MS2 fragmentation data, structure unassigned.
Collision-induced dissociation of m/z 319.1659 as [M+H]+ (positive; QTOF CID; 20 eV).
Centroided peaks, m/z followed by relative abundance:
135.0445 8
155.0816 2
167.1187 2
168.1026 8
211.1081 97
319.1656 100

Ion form [M+H]+; neutral M computed as 319.1659 - 1.0073 = 318.1586.
Within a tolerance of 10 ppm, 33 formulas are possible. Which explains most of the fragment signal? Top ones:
C10H22N8O2S -0.1 ppm, 100%
C17H22N2O4 +2.1 ppm, 100%
C11H23N6O3P +5.3 ppm, 100%
Rather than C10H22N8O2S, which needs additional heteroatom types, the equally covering C17H22N2O4 is selected (+2.1 ppm, RDBE 8).
MS2 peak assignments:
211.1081 C10H15N2O3+, loss of C7H8O
168.1026 C9H14NO2+, loss of C8H9NO2
135.0445 C8H7O2+, loss of C9H16N2O2
Cleaved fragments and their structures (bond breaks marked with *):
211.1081 *C(=O)N1CCC2(CC1)CC(O)CNC2=O
168.1026 *CCC1(CC*)CC(O)CNC1=O
135.0445 *C(=O)c1occ2c1CCC2
The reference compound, O=C(c1occ2c1CCC2)N1CCC2(CC1)CC(O)CNC2=O, has the formula C17H22N2O4.
